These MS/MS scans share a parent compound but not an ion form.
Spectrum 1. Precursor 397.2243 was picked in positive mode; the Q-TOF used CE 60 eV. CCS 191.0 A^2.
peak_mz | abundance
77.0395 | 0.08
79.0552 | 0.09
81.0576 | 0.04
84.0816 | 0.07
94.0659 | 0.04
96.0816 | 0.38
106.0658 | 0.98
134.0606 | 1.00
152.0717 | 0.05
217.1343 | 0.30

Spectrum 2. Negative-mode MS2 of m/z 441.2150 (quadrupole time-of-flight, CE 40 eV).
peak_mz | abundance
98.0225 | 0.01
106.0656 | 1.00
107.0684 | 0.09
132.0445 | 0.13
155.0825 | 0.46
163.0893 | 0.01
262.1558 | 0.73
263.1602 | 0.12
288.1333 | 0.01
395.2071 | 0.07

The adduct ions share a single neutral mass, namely 396.2170 from 397.2243 as [M+H]+, 396.2168 from 441.2150 as [M+HCOO]-.
Deduce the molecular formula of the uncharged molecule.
C22H28N4O3
Annotated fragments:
from the [M+HCOO]- precursor, 395.2071 C22H27N4O3-, 262.1558 C14H20N3O2-, 155.0825 C7H11N2O2-, 132.0445 C8H6NO-, 106.0656 C7H8N-
Please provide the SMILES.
Cc1ccncc1CC(=O)NCC1(O)CCN(C(=O)Cc2cnccc2C)CC1
